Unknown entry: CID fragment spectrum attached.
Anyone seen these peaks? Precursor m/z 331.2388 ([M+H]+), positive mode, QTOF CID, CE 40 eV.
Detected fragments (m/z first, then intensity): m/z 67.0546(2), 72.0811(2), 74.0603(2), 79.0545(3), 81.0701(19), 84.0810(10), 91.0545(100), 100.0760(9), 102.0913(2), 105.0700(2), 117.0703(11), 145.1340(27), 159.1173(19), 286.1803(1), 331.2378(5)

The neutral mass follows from [M+H]+ as 331.2388 - 1.0073 = 330.2315 Da.
14 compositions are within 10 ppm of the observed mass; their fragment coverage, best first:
C20H30N2O2 +2.4 ppm, 99%
C13H27FN8O +7.1 ppm, 85%
C25H30 -9.8 ppm, 75%
C13H30N8S +0.3 ppm, 66%
C15H28F2N6 -8.6 ppm, 66%
Formula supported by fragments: C20H30N2O2, +2.4 ppm, RDBE 7.
Product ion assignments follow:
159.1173 C12H15+, loss of C8H16N2O2
145.1340 C7H17N2O+, loss of C13H14O
117.0703 C9H9+, loss of C11H22N2O2
100.0760 C5H10NO+, loss of C15H21NO; methylene-morpholinium
91.0545 C7H7+, loss of C13H24N2O2; benzyl/tropylium
84.0810 C5H10N+, loss of C15H21NO2
81.0701 C6H9+, loss of C14H22N2O2
On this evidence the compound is dimethyl({[4-(4-phenylcyclohexanecarbonyl)morpholin-2-yl]methyl})amine (C20H30N2O2), SMILES CN(C)CC1CN(C(=O)C2CCC(c3ccccc3)CC2)CCO1.
Stereochemistry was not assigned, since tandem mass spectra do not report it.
